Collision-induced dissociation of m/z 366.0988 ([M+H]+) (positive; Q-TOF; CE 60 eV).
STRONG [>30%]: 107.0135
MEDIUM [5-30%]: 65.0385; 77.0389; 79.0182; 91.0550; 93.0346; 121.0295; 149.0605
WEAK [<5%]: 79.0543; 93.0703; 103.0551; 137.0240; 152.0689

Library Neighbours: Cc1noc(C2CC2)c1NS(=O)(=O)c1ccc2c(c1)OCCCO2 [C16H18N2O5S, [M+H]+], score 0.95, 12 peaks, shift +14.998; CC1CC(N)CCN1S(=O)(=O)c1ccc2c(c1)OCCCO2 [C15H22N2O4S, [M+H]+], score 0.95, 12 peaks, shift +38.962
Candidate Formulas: C15H18F3NO4S (+1.8 ppm), C12H22F3NO4S2 (-7.4 ppm), C12H14F3N5O5 (-8.7 ppm); 114 CHNOPSFCl formulas within 10 ppm
Formula: C15H18F3NO4S
Precursor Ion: C15H19F3NO4S+
Fragments: 79.0182 C5H3O+; 77.0389 C6H5+; 65.0385 C5H5+
Groups: sulfonamide; benzene ring; piperidine; trifluoromethyl
Smiles: C1CCN(S(=O)(=O)c2ccc3c(c2)OCCCO3)CC1C(F)(F)F
